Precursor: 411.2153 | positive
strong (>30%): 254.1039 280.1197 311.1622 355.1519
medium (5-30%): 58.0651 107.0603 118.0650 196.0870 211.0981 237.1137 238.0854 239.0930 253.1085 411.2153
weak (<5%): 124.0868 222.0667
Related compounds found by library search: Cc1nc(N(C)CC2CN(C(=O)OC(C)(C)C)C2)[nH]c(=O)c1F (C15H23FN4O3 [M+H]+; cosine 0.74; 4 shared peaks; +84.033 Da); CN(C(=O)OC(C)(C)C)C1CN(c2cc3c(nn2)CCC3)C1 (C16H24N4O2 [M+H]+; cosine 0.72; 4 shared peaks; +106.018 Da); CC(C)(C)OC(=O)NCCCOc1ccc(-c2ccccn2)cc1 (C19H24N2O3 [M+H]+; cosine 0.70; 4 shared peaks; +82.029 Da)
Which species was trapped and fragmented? [M+H]+
What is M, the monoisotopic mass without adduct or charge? 410.2066
Which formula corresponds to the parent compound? C21H26N6O3
Molecular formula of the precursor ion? C21H27N6O3+
Fragmentation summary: 355.1519 C17H19N6O3+, 311.1622 C16H19N6O+, 254.1039 C13H12N5O+
Parent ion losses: C4H8 (butene) to 355.1519, C5H8O2 (a Boc group, as isobutene + CO2) to 311.1622
Output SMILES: CN(CCNc1ccc2ncc(-c3ccc(C(N)=O)cc3)n2n1)C(=O)OC(C)(C)C
Which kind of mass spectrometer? Orbitrap ID-X
CE: stepped or merged NCE 20/30/60
